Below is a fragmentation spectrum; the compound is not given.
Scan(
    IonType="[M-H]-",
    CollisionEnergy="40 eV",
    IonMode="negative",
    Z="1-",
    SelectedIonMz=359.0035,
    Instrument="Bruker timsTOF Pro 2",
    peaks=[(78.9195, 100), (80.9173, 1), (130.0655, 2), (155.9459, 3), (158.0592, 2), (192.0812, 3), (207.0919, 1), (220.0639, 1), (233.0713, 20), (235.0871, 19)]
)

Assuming [M-H]-, subtracting the adduct gives 359.0035 + 1.0073 = 360.0108 Da for the neutral.
Elemental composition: C16H13BrN2O3, -0.5 ppm, RDBE 11.
Major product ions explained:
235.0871 C15H11N2O-, loss of CHBrO2
233.0713 C15H9N2O-, loss of CH3BrO2
78.9195 Br-, loss of C16H12N2O3; bromide
Possible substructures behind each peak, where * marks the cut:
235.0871 *c1cncc(C(=O)N2Cc3ccccc3CC2*)c1
233.0713 *c1cncc(C(=O)N2Cc3ccccc3CC2*)c1
The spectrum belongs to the C16H13BrN2O3 compound O=C(O)C1Cc2ccccc2CN1C(=O)c1cncc(Br)c1.
